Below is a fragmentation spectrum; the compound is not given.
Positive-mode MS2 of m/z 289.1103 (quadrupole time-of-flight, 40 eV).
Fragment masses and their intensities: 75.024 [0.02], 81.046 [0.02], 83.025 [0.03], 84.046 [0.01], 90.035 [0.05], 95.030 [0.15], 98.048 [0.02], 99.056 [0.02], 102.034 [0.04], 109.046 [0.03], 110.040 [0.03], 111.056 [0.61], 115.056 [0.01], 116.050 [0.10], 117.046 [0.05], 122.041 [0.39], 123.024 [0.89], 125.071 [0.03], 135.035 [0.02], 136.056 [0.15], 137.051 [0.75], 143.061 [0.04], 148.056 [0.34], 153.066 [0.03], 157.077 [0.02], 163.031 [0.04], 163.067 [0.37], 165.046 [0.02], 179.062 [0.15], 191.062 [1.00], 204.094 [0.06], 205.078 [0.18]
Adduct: [M+H]+
Formula: C14H13FN4O2
Smiles: Cc1noc(CCCc2nnc(-c3ccccc3F)o2)n1
